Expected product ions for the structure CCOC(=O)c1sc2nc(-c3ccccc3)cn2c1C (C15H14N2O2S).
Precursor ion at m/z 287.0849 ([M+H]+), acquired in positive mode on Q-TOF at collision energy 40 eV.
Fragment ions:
+++ (>30%): 215.0645 [C12H11N2S+] 259.0544 [C13H11N2O2S+]
++ (5-30%): 91.0546 143.0610 176.0409 188.0531 213.0485 [C12H9N2S+]
+ (<5%): 103.0548 117.0578 169.0766 214.0550 [C12H10N2S+]
Ion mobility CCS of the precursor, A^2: 166.2
